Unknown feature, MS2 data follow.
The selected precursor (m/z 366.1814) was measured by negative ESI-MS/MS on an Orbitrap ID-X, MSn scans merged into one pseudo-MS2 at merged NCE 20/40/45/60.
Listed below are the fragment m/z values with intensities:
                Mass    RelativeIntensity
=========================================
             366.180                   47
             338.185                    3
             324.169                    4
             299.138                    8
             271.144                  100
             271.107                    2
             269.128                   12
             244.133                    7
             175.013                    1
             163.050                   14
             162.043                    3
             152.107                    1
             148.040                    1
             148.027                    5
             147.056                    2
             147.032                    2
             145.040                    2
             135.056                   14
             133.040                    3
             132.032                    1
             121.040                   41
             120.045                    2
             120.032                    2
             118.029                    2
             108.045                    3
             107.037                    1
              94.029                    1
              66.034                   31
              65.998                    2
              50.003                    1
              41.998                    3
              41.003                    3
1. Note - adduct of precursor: [M-H]-
2. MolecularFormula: C21H25N3O3
3. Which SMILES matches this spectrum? O=C(CC1(Cn2cccc2)CCCCC1)Nc1ccc2c(c1)OCC(=O)N2
